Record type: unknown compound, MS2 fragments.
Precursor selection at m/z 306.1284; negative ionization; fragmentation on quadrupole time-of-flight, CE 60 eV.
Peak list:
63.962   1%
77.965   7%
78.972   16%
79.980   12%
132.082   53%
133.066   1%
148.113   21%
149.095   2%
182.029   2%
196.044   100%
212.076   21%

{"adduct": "[M-H]-", "formula": "C15H21N3O2S", "smiles": "c1(C(C)(C)C)ccc(S(=O)(=O)NC(C)c2cc[nH]n2)cc1"}
